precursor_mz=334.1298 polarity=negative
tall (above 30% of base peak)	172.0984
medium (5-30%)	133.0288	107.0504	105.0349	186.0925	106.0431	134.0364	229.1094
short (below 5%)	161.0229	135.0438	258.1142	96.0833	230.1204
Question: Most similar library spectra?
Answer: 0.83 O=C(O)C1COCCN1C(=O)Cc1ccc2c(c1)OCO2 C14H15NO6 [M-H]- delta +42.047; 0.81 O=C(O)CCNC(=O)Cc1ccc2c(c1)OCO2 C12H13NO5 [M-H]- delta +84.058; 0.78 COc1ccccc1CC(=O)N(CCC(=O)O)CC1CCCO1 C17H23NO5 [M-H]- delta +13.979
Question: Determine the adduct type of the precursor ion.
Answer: [M-H]-
Question: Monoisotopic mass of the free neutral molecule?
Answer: 335.1369
Question: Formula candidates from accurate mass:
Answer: C17H21NO6 (+0.6 ppm), C12H24F3NO4S (-2.2 ppm), C10H18FN7O5 (+5.2 ppm); 50 CHNOPSFCl formulas within 10 ppm
Question: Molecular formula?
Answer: C17H21NO6
Question: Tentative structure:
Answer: COCC1(C(=O)O)CCCN(C(=O)Cc2ccc3c(c2)OCO3)C1
Question: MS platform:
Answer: Bruker timsTOF Pro 2
Question: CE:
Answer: 40 eV
Question: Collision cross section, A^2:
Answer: 182.8
